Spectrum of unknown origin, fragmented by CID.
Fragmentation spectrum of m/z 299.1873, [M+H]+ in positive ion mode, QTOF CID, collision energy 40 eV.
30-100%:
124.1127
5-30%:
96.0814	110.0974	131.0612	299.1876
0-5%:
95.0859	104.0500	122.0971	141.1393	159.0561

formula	C17H22N4O
smiles	O=C(Cc1cnn2ccccc12)NCC12CCCN1CCC2
